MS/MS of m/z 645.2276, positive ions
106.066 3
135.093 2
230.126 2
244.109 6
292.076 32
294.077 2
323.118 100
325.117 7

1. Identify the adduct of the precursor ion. [2M+H]+
2. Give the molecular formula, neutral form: C14H18N4O3S
3. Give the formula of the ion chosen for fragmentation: C28H37N8O6S2+
4. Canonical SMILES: CNS(=O)(=O)c1cc(C(=O)NCCc2cccnc2)n(C)c1
5. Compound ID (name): 1-methyl-4-(methylsulfamoyl)-N-[2-(pyridin-3-yl)ethyl]-1H-pyrrole-2-carboxamide
6. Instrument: Bruker timsTOF Pro 2
7. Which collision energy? stepped 20/40/60 eV
8. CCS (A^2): 230.9
